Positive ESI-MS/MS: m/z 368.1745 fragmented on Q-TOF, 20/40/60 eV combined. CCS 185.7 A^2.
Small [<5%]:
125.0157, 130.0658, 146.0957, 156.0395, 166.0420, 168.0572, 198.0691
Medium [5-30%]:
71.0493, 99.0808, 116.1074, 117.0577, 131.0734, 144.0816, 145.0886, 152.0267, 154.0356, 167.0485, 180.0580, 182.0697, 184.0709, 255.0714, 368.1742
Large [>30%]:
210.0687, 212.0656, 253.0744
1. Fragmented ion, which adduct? [M+H]+
2. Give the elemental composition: C18H26ClN3O3
3. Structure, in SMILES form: C1CN(c2ccc(Cl)cc2CNC(=O)NC2CC2(C)OCC)CCO1
